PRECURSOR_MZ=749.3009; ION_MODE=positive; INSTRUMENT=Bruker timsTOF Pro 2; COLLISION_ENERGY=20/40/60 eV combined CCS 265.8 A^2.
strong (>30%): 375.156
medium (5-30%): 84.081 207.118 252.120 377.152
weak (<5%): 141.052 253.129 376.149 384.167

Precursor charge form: [2M+H]+. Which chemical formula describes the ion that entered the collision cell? C34H49F4N4O6S2+. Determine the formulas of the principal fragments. 84.081 C5H10N+. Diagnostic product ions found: 84.081 = tetrahydropyridinium (piperidine type). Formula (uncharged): C17H24F2N2O3S. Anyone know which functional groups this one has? amide, sulfonamide, benzene ring, piperidine, aryl fluoride. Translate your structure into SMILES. CCN(C1CCN(C(=O)CCc2c(F)cccc2F)CC1)S(C)(=O)=O. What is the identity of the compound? N-{1-[3-(2,6-difluorophenyl)propanoyl]piperidin-4-yl}-N-ethylmethanesulfonamide.
